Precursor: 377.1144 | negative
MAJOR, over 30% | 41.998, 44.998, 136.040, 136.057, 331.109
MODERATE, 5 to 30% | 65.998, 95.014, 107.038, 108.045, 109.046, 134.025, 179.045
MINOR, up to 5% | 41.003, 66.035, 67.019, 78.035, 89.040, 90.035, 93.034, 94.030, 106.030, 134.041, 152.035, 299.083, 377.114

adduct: [M+HCOO]-
neutral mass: 332.1172
formula: C17H17FN2O4
fragments: 331.109 C17H16FN2O4-, 136.057 C8H7FN-, 136.040 C7H6NO2-, 44.998 CHO2-, 41.998 CNO-
diagnostic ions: 41.998 = cyanate
rdbe: 10
groups: methoxy, urea, benzene ring, aryl fluoride
smiles: COC(CNC(=O)Nc1ccc2c(c1)OCO2)c1cccc(F)c1
instrument: Orbitrap ID-X, MSn scans merged into one pseudo-MS2
collision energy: NCE 15/20/40/60 merged
